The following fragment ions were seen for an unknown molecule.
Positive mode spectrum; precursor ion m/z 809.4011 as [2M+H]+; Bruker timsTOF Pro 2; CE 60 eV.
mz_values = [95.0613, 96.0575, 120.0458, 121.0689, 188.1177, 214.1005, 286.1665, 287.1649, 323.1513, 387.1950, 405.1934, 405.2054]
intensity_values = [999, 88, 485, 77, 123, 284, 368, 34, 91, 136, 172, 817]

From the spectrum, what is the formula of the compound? C22H24N6O2. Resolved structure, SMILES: Cc1ccc(NC(=O)c2ccc(NCc3nccn3C)cc2)cc1N1CCNC1=O.
